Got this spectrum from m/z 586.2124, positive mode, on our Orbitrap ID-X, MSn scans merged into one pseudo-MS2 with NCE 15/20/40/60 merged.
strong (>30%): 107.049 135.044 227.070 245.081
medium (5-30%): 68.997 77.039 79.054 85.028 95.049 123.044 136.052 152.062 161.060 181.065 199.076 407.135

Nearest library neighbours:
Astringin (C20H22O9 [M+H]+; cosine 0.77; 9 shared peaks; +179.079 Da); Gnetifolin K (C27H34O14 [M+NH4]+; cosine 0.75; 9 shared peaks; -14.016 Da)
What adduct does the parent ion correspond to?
[M+NH4]+
Which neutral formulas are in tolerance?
C19H33Cl2F3N6O6 (-0.9 ppm), C26H32O14 (-1.1 ppm), C22H34ClF5N2O5S (-2.0 ppm), C30H39Cl2FOS2 (-3.1 ppm), C16H33FN6O13S (-4.3 ppm); 338 CHNOPSFCl formulas within 5 ppm
Composition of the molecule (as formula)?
C26H32O14
Assign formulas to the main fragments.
245.081 C14H13O4+, 227.070 C14H11O3+, 161.060 C10H9O2+, 135.044 C8H7O2+, 107.049 C7H7O+
Biosynthesis-based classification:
Shikimates and Phenylpropanoids > Stilbenoids > Monomeric stilbenes
Which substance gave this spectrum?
Mulberroside A
Can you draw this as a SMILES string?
OCC1OC(Oc2cc(O)cc(C=Cc3ccc(OC4OC(CO)C(O)C(O)C4O)cc3O)c2)C(O)C(O)C1O
Known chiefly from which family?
Moraceae
